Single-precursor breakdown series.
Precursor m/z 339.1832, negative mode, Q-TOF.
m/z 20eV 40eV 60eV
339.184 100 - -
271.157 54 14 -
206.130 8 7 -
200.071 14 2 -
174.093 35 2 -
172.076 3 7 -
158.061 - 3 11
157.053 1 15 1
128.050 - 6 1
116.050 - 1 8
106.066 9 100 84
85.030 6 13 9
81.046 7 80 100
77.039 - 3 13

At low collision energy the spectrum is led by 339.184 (C19H23N4O2-); at high energy, 81.046 (C4H5N2-) takes over.
Question: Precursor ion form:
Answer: [M-H]-
Question: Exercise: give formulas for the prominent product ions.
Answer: 271.157 C15H19N4O-; 200.071 C12H10NO2-; 174.093 C11H12NO-; 158.061 C10H8NO-; 106.066 C7H8N-; 81.046 C4H5N2-; 77.039 C6H5-
Question: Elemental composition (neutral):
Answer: C19H24N4O2
Question: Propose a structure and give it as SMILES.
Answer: Cc1nccn1CCCNC(=O)c1ccccc1N(C)C(=O)C1CC1
